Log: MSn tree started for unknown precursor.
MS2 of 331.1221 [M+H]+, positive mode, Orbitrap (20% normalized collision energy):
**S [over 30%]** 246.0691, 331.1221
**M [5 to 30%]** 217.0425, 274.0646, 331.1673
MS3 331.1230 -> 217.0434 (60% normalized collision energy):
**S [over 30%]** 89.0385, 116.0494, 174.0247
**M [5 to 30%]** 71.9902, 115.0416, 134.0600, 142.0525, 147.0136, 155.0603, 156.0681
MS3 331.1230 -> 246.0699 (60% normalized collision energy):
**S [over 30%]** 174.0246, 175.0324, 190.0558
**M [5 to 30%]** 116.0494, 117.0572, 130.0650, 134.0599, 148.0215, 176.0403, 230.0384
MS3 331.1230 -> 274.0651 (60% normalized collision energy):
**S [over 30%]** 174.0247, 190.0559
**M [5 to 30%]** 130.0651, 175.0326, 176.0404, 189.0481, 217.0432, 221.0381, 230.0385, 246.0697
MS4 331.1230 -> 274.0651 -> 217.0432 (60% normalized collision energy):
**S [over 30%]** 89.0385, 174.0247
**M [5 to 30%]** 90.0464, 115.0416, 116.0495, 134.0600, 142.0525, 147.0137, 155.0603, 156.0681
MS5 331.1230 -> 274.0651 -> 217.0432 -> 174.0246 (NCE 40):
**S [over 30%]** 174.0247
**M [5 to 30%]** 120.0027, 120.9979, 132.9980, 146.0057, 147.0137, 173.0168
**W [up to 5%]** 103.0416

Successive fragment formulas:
C16H19N4O2S+ -(C5H10N2O)-> C11H9N2OS+
C16H19N4O2S+ -(C4H7NO)-> C12H12N3OS+
C16H19N4O2S+ -(C3H7N)-> C13H12N3O2S+ -(C2H3NO)-> C11H9N2OS+ -(C2H3O)-> C9H6N2S+
- Chemical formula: C16H18N4O2S
- Title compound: 2-({3-[2-(methylsulfanyl)-1H-imidazol-1-yl]phenyl}formamido)-N-(prop-2-en-1-yl)acetamide
- SMILES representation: C=CCNC(=O)CNC(=O)c1cccc(-n2ccnc2SC)c1
